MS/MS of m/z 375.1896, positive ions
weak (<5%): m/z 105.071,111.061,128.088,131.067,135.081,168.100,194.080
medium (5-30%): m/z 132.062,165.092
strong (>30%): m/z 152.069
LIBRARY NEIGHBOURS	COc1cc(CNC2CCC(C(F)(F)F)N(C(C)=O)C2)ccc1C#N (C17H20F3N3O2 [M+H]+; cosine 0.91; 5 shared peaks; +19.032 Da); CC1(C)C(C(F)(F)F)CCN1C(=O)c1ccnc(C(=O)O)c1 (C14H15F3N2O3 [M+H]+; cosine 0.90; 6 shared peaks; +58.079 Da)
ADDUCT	[M+H]+
FORMULA	C18H25F3N2O3
PRECURSOR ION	C18H26F3N2O3+
SMILES	C(=O)(NCCc1ccc(OC)cc1OC)N1CCC(C(F)(F)F)C1(C)C
INSTRUMENT	Bruker timsTOF Pro 2
COLLISION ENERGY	40 eV
CCS	181.2
